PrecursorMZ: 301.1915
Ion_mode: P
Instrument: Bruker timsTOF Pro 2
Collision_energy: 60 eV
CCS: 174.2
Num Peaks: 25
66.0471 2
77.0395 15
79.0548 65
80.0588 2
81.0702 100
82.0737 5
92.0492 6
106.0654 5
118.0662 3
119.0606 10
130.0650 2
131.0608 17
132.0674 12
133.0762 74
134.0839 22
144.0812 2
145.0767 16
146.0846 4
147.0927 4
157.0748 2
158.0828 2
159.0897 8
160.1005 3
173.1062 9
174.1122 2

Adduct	[M+H]+
Formula	C18H24N2O2
Name	4-(4-cyclopropyl-1,2,3,4-tetrahydroquinoxaline-1-carbonyl)cyclohexan-1-ol
Smiles	N1(C(=O)C2CCC(O)CC2)CCN(C2CC2)c2ccccc21
